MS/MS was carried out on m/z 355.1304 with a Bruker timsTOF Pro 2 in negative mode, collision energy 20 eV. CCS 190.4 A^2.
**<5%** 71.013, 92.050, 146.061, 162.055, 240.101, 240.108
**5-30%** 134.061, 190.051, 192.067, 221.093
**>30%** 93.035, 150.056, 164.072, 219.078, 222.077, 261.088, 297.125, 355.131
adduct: [M-H]-
formula: C19H20N2O5
smiles: c1cc2c(cc1NC(=O)CNC(=O)COc1ccccc1)OCCCO2
